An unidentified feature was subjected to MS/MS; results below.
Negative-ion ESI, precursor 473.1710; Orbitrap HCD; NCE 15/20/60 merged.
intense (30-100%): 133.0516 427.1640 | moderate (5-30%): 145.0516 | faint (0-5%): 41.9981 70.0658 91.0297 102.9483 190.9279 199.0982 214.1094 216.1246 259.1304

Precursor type [M+HCOO]-; M(neutral) = 473.1710 - 44.9982 = 428.1728 Da.
Formula: C21H25ClN6O2, +0.1 ppm, RDBE 12 (one of 83 candidates at 5 ppm).
Explained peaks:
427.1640 C21H24ClN6O2-, loss of formic acid from the adduct (CH2O2)
145.0516 C7H5N4-, loss of C15H21ClN2O4
133.0516 C6H5N4-, loss of C16H21ClN2O4
Structural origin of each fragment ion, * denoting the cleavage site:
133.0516 *N(*)c1ncnc2[nH]ccc12
Compound: capivasertib. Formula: C21H25ClN6O2. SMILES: NC1(C(=O)NC(CCO)c2ccc(Cl)cc2)CCN(c2ncnc3[nH]ccc23)CC1.
